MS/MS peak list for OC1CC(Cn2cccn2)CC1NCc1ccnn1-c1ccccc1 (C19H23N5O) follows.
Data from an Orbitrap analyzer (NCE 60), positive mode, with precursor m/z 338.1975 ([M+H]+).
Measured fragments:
30-100% | 130.0651, 157.0760
5-30% | 117.0572, 141.1022, 156.0681, 103.0541
0-5% | 113.0708, 84.0441, 58.0649, 145.0759, 79.0540, 54.0336, 110.0961, 128.0618
